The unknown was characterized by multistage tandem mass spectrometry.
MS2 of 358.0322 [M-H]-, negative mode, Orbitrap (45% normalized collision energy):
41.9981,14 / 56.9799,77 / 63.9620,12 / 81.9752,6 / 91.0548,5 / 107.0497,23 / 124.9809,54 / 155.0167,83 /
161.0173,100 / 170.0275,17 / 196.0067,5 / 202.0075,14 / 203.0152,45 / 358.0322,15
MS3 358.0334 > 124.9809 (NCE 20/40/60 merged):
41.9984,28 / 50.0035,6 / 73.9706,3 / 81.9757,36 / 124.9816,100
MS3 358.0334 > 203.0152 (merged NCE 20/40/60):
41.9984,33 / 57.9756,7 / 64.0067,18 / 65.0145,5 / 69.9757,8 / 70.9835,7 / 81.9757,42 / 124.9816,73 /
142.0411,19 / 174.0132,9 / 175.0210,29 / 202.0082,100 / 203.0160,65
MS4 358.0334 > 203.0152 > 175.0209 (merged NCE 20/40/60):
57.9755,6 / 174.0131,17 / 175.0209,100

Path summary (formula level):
C16H12N3O3S2- -(C12H11NO2S)-> C4HN2OS-
Question: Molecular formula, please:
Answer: C16H13N3O3S2
Question: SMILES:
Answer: Cc1ccc(S(=O)(=O)NC(=O)c2csc(-c3ccccn3)n2)cc1
